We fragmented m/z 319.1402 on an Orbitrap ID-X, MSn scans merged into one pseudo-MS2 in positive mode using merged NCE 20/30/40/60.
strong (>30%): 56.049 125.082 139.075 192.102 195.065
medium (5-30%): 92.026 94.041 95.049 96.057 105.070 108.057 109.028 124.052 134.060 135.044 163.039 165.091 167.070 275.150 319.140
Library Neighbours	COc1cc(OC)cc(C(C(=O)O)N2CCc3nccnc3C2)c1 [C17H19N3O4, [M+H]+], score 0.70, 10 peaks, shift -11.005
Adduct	[M+H]+
Candidate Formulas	C15H18N4O4 (+0.4 ppm), C12H19FN4O5 (-3.2 ppm), C14H22O8 (+4.6 ppm); 25 CHNOPSFCl formulas within 5 ppm
Formula	C15H18N4O4
Precursor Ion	C15H19N4O4+
Smiles	COc1cc(OC)cc(C(C(=O)O)N2CCn3ncnc3C2)c1
